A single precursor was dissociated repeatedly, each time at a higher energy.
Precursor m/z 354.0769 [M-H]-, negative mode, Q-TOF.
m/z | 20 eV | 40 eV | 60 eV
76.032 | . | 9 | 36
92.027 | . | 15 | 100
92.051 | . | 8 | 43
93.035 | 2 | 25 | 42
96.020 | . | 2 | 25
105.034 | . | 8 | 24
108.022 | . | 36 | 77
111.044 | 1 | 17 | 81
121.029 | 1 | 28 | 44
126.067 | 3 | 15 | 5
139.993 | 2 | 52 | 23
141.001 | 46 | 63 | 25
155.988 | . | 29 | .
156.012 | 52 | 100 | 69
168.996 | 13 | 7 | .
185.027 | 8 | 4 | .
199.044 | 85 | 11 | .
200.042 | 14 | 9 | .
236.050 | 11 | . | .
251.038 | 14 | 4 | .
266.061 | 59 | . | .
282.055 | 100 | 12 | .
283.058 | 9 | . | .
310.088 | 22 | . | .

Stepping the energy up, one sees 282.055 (C11H12N3O4S-) lose its lead to 92.027 (C4H2N3-).
Main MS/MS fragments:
310.088 C13H16N3O4S-, 282.055 C11H12N3O4S-, 266.061 C11H12N3O3S-, 236.050 C10H10N3O2S-, 168.996 C7H5O3S-, 156.012 C6H6NO2S-, 155.988 C4H2N3O2S-, 141.001 C6H5O2S-
What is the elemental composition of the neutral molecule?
C14H17N3O6S
Predicted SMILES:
CCOc1ccc(S(=O)(=O)Nc2cc(OC)n(C)n2)cc1C(=O)O
